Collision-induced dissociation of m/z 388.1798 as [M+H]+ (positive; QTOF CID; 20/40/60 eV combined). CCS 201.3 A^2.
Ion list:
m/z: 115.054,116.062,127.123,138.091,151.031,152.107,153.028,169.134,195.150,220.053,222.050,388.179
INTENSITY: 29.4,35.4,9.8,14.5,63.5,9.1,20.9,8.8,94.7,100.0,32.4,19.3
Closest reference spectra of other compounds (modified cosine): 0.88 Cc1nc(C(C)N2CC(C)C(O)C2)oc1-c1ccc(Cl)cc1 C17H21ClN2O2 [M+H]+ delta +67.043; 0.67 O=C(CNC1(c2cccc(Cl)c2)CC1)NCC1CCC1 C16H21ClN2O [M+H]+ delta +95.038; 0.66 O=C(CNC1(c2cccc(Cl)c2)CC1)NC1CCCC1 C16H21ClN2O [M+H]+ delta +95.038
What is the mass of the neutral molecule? 387.1714
Candidate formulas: C21H26ClN3O2 (+3.0 ppm), C14H23ClFN9O (+7.0 ppm), C14H22F5N5O2 (+8.2 ppm), C14H31FN3O4PS (-8.2 ppm); 81 CHNOPSFCl formulas within 10 ppm
What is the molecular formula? C21H26ClN3O2
Fragment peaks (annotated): 220.053 C12H11ClNO+; 195.150 C11H19N2O+; 169.134 C9H17N2O+; 152.107 C9H14NO+; 138.091 C8H12NO+; 127.123 C7H15N2+
What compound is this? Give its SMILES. Cc1nc(C(C)N2CCC(NC(=O)C3CC3)CC2)oc1-c1ccc(Cl)cc1
